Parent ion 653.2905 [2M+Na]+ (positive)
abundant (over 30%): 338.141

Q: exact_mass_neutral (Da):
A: 315.1504
Q: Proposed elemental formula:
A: C15H25NO4S
Q: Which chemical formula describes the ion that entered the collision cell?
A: C30H50N2NaO8S2+
Q: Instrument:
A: Bruker timsTOF Pro 2
Q: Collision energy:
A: 60 eV
Q: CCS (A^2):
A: 259.9
